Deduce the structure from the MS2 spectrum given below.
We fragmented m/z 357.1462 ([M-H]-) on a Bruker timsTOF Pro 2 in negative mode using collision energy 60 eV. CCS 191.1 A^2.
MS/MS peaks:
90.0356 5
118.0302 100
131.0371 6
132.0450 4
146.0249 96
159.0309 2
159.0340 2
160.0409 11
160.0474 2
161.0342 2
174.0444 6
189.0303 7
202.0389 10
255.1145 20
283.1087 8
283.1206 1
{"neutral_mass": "358.1529", "precursor_ion": "C19H21N2O5-", "fragments": "255.1145 C15H15N2O2-, 202.0389 C10H6N2O3-, 160.0409 C9H6NO2-", "formula": "C19H22N2O5", "rdbe": "10", "groups": "carboxylic acid, amide, methoxy, benzene ring, indole, pyrrolidine", "smiles": "COc1cc2cc(C(=O)N3CCC4(C(=O)O)CCCC34)[nH]c2cc1OC"}
